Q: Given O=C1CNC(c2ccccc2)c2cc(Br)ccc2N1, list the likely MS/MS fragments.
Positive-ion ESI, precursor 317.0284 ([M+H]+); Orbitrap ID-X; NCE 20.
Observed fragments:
strong (>30%): 317.0293 [C15H14BrN2O+] 260.0073 [C13H11BrN+] 91.0540 [C7H7+]
medium (5-30%): 216.9512 209.9553 [C8H5BrNO+] 108.0806 [C7H10N+]
weak (<5%): 300.0030 [C15H11BrNO+]
